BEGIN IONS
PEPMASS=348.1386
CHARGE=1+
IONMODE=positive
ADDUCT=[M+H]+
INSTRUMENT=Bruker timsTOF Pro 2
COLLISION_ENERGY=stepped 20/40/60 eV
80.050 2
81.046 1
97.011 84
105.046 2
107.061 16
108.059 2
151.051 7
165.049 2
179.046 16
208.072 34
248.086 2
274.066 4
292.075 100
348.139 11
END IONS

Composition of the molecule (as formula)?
C17H21N3O3S
Give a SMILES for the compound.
CC(C)(C)n1cc(C2C(C(=O)O)CC(=O)N2Cc2ccsc2)cn1
Name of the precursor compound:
2-(1-tert-butyl-1H-pyrazol-4-yl)-5-oxo-1-[(thiophen-3-yl)methyl]pyrrolidine-3-carboxylic acid
